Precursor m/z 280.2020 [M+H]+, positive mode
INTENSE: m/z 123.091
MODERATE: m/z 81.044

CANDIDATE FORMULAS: C15H25N3O2 (+0.2 ppm), C8H25N9S (-2.3 ppm), C10H26ClN7 (+3.2 ppm), C12H26FN3O3 (-3.9 ppm)
FORMULA: C15H25N3O2
FRAGMENTS: 123.091 C7H11N2+, 81.044 C4H5N2+
RDBE: 5
SMILES: CC(C)n1cc(CN2CCCC(CCC(=O)O)C2)cn1
INSTRUMENT: Orbitrap ID-X
COLLISION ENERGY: NCE 30%
